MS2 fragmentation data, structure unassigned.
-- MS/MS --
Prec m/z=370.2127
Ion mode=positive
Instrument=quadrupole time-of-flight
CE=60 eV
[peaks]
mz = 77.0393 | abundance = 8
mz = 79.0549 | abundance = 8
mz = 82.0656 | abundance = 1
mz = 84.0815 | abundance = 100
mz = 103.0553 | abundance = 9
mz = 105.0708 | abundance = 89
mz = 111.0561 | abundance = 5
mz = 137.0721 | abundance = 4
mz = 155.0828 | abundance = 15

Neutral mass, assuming [M+H]+: 370.2127 - 1.0073 = 369.2054 Da.
Within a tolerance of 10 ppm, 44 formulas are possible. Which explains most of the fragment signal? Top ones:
C21H27N3O3 +0.5 ppm, 100%
C14H27N9OS -1.4 ppm, 100%
C18H28FN3O4 -2.6 ppm, 100%
C16H28ClN7O +2.8 ppm, 100%
Result: C21H27N3O3 (+0.5 ppm, RDBE 10). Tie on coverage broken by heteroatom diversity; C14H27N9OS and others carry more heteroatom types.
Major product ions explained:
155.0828 C7H11N2O2+, loss of C14H17NO
105.0708 C8H9+, loss of C13H19N3O3
103.0553 C8H7+, loss of C13H21N3O3
84.0815 C5H10N+, loss of C16H18N2O3; tetrahydropyridinium (piperidine type)
77.0393 C6H5+, loss of C15H23N3O3; phenyl
Matched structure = (2R)-1-{2-[5-(oxan-4-yl)-1,3,4-oxadiazol-2-yl]piperidin-1-yl}-2-phenylpropan-1-one, C21H27N3O3, CC(C(=O)N1CCCCC1c1nnc(C2CCOCC2)o1)c1ccccc1
